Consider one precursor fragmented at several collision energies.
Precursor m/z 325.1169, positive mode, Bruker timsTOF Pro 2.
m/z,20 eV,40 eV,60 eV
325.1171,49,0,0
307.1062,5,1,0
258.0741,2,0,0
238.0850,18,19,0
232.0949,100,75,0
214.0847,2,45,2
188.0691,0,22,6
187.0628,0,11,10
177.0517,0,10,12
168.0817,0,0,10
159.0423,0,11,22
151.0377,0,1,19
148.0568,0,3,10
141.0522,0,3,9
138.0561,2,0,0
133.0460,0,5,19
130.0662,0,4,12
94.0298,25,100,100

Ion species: [M+H]+
Fragment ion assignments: 232.0949 C11H13F3NO+; 214.0847 C11H11F3N+; 188.0691 C9H9F3N+; 187.0628 C11H9NO2+; 177.0517 C8H8F3O+; 159.0423 C8H6F3+
Molecular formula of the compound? C16H15F3N2O2
Q: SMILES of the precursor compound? O=C(c1ccc[nH]1)N1CCOC(c2ccc(C(F)(F)F)cc2)C1
